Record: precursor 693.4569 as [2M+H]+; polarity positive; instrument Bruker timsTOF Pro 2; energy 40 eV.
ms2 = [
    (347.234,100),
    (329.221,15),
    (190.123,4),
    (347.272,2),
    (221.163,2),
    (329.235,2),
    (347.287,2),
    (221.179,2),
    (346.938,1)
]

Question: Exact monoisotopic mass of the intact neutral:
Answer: 346.2256
Question: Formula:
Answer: C20H30N2O3
Question: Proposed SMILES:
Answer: CN(CC1OCCN(C)C1c1ccccc1)C(=O)C1CCC(O)CC1
